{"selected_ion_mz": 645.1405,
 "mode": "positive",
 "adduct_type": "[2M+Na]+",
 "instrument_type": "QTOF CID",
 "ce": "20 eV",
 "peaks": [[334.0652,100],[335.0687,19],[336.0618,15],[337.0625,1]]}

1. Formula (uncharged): C13H17N3O2S2
